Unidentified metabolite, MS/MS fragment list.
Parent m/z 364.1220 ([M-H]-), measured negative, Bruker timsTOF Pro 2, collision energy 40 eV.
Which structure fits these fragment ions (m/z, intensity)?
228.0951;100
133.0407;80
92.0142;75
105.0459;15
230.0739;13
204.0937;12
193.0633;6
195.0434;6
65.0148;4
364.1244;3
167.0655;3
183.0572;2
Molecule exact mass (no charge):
365.1288
Determine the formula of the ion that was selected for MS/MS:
C19H15FN5O2-
Interpret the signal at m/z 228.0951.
C13H11FN3-
The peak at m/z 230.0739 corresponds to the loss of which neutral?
C7H6N2O
MolecularFormula:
C19H16FN5O2
Rings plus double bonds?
14
Notes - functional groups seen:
amide; benzene ring; furan; pyrazole; aryl fluoride
2D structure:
Cc1cc(C)n(-c2ccc(NC(=O)c3cc(-c4ccco4)[nH]n3)cc2F)n1
